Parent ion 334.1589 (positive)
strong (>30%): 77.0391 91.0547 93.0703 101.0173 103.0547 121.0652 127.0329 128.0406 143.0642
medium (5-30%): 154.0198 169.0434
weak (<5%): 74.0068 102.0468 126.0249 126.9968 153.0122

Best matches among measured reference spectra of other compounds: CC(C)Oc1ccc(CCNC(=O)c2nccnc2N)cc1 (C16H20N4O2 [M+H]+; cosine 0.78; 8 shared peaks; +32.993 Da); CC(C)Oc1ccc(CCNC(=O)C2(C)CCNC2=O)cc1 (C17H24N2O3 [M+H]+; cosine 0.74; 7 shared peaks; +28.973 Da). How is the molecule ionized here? [M+H]+. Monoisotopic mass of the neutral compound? 333.1511. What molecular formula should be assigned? C17H23N3O2S. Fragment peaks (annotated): 143.0642 C6H11N2S+, 128.0406 C5H8N2S+, 121.0652 C8H9O+, 103.0547 C8H7+, 77.0391 C6H5+. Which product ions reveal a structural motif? 91.0547 = benzyl/tropylium, 77.0391 = phenyl. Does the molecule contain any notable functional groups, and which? phenol; urea; benzene ring; thiazole. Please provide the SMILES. C(C)(C)c1cnc(NC(=O)N(CC)C(C)c2cccc(O)c2)s1. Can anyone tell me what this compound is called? 1-ethyl-1-[1-(3-hydroxyphenyl)ethyl]-3-[5-(propan-2-yl)-1,3-thiazol-2-yl]urea. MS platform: Bruker timsTOF Pro 2. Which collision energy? 60 eV. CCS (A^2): 180.0.
